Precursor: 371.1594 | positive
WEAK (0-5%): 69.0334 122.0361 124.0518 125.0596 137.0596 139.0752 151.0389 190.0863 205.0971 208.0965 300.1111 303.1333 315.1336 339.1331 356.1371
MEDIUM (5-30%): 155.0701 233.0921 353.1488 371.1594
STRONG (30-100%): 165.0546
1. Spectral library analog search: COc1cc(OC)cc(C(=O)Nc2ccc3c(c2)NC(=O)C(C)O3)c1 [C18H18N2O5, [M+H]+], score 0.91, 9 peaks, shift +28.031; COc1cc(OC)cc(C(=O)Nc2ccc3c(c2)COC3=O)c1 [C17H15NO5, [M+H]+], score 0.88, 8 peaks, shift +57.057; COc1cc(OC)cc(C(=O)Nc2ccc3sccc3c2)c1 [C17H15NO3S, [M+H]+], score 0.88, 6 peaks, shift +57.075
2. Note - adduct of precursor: [M+H]+
3. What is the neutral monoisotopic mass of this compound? 370.1529
4. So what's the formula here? C20H22N2O5
5. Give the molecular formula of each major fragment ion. 353.1488 C20H21N2O4+; 233.0921 C12H13N2O3+; 165.0546 C9H9O3+
6. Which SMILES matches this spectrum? C1CCC(=O)N1c1ccc(NC(=O)c2cc(OC)cc(OC)c2)cc1OC
7. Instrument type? Orbitrap ID-X
8. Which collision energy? NCE 45
